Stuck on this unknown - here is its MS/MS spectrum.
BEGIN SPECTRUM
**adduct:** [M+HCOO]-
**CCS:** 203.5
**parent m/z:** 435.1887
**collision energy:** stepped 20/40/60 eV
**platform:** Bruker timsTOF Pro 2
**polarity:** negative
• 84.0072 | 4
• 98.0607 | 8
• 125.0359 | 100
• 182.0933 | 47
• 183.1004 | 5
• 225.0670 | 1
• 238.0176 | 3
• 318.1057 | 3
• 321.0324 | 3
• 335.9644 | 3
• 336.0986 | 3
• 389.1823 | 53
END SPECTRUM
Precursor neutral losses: CH2O2 (formic acid from the adduct) to 389.1823
Elemental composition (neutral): C19H26N4O5
Predicted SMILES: COc1ccc(OC)c(CCNC(=O)N2CC(C)OC(c3nc(C)no3)C2)c1
